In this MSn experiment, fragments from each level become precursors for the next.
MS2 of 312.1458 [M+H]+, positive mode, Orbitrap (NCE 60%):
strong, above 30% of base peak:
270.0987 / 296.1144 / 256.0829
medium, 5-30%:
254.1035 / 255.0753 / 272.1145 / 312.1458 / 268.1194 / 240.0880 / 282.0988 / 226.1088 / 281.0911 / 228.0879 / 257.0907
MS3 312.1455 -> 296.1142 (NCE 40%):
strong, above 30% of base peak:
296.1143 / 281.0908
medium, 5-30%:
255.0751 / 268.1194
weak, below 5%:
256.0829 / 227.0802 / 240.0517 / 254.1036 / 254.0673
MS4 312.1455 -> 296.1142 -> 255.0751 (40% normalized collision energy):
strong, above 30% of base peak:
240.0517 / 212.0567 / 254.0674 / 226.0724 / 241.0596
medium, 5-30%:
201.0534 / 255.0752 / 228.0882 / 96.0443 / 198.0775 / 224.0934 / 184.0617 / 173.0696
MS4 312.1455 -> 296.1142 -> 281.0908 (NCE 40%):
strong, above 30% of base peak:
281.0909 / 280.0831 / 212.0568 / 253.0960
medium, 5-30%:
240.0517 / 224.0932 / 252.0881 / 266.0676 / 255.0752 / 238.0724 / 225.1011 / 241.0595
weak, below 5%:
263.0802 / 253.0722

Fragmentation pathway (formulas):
C16H18N5O2+ -(CH4)-> C15H14N5O2+ -(C3H5)-> C12H9N5O2+
C16H18N5O2+ -(CH4)-> C15H14N5O2+ -(CH3)-> C14H11N5O2+
Q: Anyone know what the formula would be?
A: C16H17N5O2
Q: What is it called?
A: 9-cyclopropyl-N-(3,5-dimethoxyphenyl)-9H-purin-6-amine
Q: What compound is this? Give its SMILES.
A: COc1cc(Nc2ncnc3c2ncn3C2CC2)cc(OC)c1
